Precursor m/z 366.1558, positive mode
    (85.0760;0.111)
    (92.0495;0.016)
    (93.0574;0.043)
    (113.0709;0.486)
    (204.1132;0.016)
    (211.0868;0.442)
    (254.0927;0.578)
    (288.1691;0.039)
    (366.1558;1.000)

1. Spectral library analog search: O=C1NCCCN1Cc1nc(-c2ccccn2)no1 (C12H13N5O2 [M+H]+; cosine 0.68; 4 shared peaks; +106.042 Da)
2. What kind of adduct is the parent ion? [M+H]+
3. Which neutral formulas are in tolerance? C13H26F3NO5S (+0.4 ppm), C19H19N5O3 (-0.7 ppm), C18H27Cl2F2N (-0.9 ppm); 33 CHNOPSFCl formulas within 5 ppm
4. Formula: C19H19N5O3
5. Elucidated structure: CN1CC(c2nc(-c3cccc(OCc4cccnc4)c3)no2)NCC1=O
6. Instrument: Orbitrap ID-X
7. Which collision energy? NCE 20%
